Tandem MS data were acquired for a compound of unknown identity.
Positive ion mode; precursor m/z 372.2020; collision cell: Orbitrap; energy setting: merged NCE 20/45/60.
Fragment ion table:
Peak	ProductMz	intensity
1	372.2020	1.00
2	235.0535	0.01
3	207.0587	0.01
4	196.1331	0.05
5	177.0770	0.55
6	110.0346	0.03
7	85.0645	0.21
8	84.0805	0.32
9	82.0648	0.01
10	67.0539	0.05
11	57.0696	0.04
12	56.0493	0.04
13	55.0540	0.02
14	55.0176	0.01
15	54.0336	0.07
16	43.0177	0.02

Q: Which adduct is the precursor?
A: [M+H]+
Q: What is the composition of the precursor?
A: C19H26N5O3+
Q: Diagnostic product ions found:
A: 57.0696 = butyl cation
Q: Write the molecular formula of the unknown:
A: C19H25N5O3
Q: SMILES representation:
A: O1CCCCC1C(=O)N1CCC(COc2ccc3nnc(C4CC4)n3n2)C1
